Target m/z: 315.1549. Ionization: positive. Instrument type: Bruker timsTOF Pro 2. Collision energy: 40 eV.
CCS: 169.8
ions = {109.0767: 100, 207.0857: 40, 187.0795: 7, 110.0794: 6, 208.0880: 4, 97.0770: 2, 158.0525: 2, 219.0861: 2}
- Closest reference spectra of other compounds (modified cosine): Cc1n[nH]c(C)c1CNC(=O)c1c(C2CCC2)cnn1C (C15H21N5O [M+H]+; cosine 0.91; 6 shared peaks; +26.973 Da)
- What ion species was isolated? [M+H]+
- Possible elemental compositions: C13H17F3N6 (+3.0 ppm), C15H18N6O2 (-4.8 ppm), C10H21F3N6S (-7.7 ppm), C17H24ClFO2 (+8.7 ppm); 38 CHNOPSFCl formulas within 10 ppm
- Elemental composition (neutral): C13H17F3N6
- Annotate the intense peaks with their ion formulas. 207.0857 C7H10F3N4+; 187.0795 C7H9F2N4+; 109.0767 C6H9N2+
- Structure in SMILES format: CN(C)c1cc(C(F)(F)F)nc(NCc2nc(C)c(C)[nH]2)n1
- Chemical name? N2-[(4,5-dimethyl-1H-imidazol-2-yl)methyl]-N4,N4-dimethyl-6-(trifluoromethyl)pyrimidine-2,4-diamine
